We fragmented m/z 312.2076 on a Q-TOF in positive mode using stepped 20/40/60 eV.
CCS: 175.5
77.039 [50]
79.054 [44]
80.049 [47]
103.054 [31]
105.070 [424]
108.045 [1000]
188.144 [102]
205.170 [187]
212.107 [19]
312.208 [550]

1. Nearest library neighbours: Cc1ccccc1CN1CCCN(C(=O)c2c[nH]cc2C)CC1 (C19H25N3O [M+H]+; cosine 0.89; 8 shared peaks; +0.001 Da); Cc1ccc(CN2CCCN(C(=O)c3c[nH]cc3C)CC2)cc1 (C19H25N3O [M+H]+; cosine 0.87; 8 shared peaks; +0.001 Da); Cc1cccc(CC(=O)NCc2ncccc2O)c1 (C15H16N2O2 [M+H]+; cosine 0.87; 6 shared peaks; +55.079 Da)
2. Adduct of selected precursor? [M+H]+
3. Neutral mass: 311.1998
4. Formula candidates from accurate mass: C19H25N3O (+1.8 ppm), C9H26FN9S (-4.1 ppm), C15H31ClFNO2 (-7.7 ppm), C16H29N3OS (-9.0 ppm); 16 CHNOPSFCl formulas within 10 ppm
5. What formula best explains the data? C19H25N3O
6. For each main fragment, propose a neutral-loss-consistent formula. 205.170 C13H21N2+, 188.144 C13H18N+, 108.045 C6H6NO+, 105.070 C8H9+, 103.054 C8H7+, 80.049 C5H6N+, 79.054 C6H7+, 77.039 C6H5+
7. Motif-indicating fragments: 77.039 = phenyl
8. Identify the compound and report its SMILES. Cc1ccccc1CN1CCC(NC(=O)c2cc[nH]c2C)CC1
